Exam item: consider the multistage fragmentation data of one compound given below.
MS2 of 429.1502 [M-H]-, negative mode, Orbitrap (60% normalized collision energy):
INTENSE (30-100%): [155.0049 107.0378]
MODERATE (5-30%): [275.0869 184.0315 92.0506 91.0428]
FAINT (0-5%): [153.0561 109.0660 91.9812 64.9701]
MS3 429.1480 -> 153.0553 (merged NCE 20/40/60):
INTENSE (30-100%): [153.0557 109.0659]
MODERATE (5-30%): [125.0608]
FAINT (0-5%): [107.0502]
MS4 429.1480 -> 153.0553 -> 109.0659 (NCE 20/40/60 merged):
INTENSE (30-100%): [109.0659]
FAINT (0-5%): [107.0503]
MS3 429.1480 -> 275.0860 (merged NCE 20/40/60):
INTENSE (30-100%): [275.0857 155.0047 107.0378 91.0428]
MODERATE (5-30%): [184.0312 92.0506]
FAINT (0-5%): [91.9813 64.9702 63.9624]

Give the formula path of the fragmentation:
C22H25N2O5S- -(C14H16N2O2S)-> C8H9O3- -(CO2)-> C7H9O-
C22H25N2O5S- -(C8H10O3)-> C14H15N2O2S-
Q: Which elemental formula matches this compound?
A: C22H26N2O5S
Q: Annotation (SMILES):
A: CN(Cc1ccccc1)S(=O)(=O)c1ccc(NC(=O)C2CCCCC2C(=O)O)cc1
Q: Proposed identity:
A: 2-[(4-{[benzyl(methyl)amino]sulfonyl}anilino)carbonyl]cyclohexanecarboxylic acid
